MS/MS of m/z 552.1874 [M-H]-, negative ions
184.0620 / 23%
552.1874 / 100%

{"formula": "C26H23F4N9O", "name": "Itacitinib", "smiles": "N#CCC1(n2cc(-c3ncnc4[nH]ccc34)cn2)CN(C2CCN(C(=O)c3ccnc(C(F)(F)F)c3F)CC2)C1", "instrument": "Orbitrap ID-X", "collision_energy": "NCE 20"}
